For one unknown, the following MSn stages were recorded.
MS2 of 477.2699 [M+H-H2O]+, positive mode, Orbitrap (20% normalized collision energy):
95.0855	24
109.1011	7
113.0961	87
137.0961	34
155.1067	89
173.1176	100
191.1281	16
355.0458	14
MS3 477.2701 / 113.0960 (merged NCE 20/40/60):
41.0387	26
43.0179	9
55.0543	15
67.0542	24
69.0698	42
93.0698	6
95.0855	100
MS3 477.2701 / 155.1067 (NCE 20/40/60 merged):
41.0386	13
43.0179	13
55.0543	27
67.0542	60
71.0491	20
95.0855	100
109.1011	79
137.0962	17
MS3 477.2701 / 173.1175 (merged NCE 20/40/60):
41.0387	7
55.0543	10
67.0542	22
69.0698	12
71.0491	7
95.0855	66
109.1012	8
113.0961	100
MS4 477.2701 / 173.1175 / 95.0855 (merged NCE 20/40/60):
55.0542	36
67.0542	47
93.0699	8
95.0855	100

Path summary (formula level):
C23H41O10+, minus C16H28O9 gives C7H13O+
C23H41O10+, minus C14H26O8 gives C9H15O2+
C23H41O10+, minus C14H24O7 gives C9H17O3+, minus C2H6O3 gives C7H11+
Formula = C23H42O11
Smiles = CCC(C)C(CC(O)CC(=O)O)OC(=O)CC(O)CC(OC1OC(CO)C(O)C1O)C(C)CC
